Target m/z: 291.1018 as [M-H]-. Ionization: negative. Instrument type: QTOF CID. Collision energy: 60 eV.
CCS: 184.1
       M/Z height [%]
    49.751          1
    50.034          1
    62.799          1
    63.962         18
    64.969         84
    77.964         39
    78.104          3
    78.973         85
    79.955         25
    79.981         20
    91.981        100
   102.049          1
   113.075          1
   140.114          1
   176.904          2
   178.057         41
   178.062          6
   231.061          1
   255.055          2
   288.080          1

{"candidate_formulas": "C11H20N2O5S (-0.7 ppm), C12H21FN2OS2 (+3.9 ppm), C9H17FN6O2S (-9.2 ppm); 37 CHNOPSFCl formulas within 10 ppm", "formula": "C11H20N2O5S", "precursor_ion": "C11H19N2O5S-", "fragments": "91.981 CH2NO2S-; 79.981 H2NO2S-; 79.955 O3S-; 78.973 HNO2S-; 77.964 NO2S-; 64.969 HO2S-; 63.962 O2S-", "smiles": "CC1CN(S(=O)(=O)N2CCC(C(=O)O)C2)CC(C)O1"}
